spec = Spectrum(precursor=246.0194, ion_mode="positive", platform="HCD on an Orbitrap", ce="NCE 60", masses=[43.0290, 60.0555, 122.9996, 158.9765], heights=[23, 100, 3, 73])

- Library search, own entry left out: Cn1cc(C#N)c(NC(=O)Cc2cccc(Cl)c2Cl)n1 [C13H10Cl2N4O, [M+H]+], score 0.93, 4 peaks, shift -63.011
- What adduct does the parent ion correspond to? [M+H]+
- Elemental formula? C9H9Cl2N3O
- Can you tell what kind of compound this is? Benzene and substituted derivatives / Halobenzenes
- In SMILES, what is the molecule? NC(N)=NC(=O)Cc1c(Cl)cccc1Cl
- Name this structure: guanfacine
